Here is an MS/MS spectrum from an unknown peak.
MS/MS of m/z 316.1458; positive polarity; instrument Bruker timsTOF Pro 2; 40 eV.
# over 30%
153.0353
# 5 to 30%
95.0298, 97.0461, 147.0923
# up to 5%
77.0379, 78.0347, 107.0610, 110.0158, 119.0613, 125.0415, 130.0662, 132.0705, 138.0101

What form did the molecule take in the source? [M+H]+. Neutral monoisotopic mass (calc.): 315.1383. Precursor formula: C17H19FN3O2+. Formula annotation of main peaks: 153.0353 C8H6FO2+; 97.0461 C6H6F+; 95.0298 C6H4F+. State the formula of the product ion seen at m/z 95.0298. C6H4F+. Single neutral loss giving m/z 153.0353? C9H13N3. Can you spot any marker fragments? 77.0379 = phenyl. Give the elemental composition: C17H18FN3O2. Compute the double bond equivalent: 10. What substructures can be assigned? amide, methoxy, benzene ring, pyridine, pyrrolidine, aryl fluoride. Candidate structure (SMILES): c1ccnc(N2CCC(NC(=O)c3cc(F)ccc3OC)C2)c1.
